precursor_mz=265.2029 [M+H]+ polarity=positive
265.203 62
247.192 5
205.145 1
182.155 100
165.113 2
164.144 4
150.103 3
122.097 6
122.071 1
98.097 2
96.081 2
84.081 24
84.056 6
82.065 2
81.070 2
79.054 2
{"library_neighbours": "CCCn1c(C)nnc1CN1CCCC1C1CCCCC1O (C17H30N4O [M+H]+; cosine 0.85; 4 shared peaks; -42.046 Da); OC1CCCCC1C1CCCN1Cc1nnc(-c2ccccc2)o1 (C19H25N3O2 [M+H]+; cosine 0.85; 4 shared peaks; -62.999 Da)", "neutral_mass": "264.1950", "candidate_formulas": "C14H24N4O (+2.3 ppm), C12H29N2O2P (-3.9 ppm), C7H21FN10 (+8.2 ppm); 6 CHNOPSFCl formulas within 10 ppm", "formula": "C14H24N4O", "fragments": "247.192 C14H23N4+, 182.155 C11H20NO+, 164.144 C11H18N+, 150.103 C8H12N3+, 122.097 C8H12N+, 84.081 C5H10N+, 84.056 C3H6N3+", "diagnostic_ions": "84.081 = tetrahydropyridinium (piperidine type)", "groups": "alcohol, tertiary amine, piperidine", "smiles": "C=CCCC(O)CN1CCCCC1c1n[nH]c(C)n1", "instrument": "Bruker timsTOF Pro 2", "collision_energy": "20/40/60 eV combined", "ccs": "163.8"}
